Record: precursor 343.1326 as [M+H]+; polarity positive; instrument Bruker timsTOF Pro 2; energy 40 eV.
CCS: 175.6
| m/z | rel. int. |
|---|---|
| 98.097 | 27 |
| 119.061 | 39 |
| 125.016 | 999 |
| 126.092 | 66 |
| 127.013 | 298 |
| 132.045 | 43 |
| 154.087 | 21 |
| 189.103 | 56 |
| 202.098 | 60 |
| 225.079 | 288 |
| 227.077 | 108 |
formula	C18H19ClN4O
smiles	Clc1ccc(CNC(=O)NCCCn2cnc3ccccc32)cc1
